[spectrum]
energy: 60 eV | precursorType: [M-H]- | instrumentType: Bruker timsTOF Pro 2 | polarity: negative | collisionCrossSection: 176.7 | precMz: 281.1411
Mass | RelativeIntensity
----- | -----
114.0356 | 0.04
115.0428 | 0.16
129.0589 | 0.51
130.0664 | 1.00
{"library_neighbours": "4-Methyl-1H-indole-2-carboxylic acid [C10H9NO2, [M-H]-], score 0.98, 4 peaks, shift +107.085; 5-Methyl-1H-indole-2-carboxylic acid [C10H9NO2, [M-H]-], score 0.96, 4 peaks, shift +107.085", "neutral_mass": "282.1481", "formula": "C16H18N4O", "fragments": "130.0664 C9H8N-; 129.0589 C9H7N-; 115.0428 C8H5N-; 114.0356 C8H4N-", "rdbe": "10", "groups": "amide, benzene ring, indole, pyrazole", "smiles": "Cc1ccc2[nH]c(C(=O)Nc3c(C)nn(C)c3C)cc2c1"}
